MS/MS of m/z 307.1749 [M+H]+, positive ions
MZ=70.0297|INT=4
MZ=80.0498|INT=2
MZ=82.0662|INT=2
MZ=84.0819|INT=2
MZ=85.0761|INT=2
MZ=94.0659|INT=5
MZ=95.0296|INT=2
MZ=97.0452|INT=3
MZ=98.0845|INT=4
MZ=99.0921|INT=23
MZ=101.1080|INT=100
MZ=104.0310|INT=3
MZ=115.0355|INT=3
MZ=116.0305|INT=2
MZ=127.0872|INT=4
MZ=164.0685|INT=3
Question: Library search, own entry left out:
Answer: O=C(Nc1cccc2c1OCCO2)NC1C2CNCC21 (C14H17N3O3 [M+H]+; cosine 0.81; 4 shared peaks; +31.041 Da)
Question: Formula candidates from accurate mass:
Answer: C10H23ClN8O (-2.3 ppm), C13H21F3N4O (+2.9 ppm), C15H22N4O3 (-5.1 ppm), C18H26O2S (+7.4 ppm), C12H23FN4O4 (-8.9 ppm); 16 CHNOPSFCl formulas within 10 ppm
Question: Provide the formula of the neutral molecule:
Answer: C13H21F3N4O
Question: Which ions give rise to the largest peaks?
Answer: 127.0872 C6H11N2O+; 101.1080 C5H13N2+; 99.0921 C5H11N2+; 98.0845 C5H10N2+; 70.0297 C3H4NO+
Question: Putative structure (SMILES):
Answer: C1CN(C)CCN1C(=O)NCC12CNCC1(C(F)(F)F)C2
Question: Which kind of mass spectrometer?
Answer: Bruker timsTOF Pro 2
Question: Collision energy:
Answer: 60 eV
Question: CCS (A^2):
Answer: 165.4
